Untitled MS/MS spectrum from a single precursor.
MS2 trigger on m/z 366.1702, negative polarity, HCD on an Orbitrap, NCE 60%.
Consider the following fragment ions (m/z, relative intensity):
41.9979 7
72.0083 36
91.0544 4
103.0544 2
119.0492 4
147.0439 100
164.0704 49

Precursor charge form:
[M-H]-
Computed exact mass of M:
367.1784
Report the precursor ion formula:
C22H24NO4-
Peak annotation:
164.0704 C9H10NO2-, 147.0439 C9H7O2-, 119.0492 C8H7O-, 91.0544 C7H7-, 72.0083 C2H2NO2-, 41.9979 CNO-
Deduce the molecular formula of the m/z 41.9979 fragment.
CNO-
Identify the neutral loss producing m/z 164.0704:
C13H14O2
Diagnostic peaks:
41.9979 = cyanate
Best-fit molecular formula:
C22H25NO4
Total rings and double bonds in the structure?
11
Which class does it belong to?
Organic acids and derivatives / Carboxylic acids and derivatives
Which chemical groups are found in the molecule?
carboxylic acid, amide, benzene ring
Q: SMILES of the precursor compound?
c1cccc(CC(NC(=O)Cc2ccc3c(c2)CCC(C)(C)O3)C(=O)O)c1
